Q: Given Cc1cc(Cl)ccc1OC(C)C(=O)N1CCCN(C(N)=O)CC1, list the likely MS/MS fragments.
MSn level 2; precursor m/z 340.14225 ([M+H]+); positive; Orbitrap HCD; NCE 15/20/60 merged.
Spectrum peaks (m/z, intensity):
155.11776;1.000 = C8H15N2O+,323.11557;0.593 = C16H20ClN2O3+,340.14199;0.568 = C16H23ClN3O3+,127.08644;0.469 = C6H11N2O+,198.12372;0.370 = C9H16N3O2+,199.10768;0.349 = C9H15N2O3+,125.01502;0.328 = C7H6Cl+,297.13655;0.239 = C15H22ClN2O2+
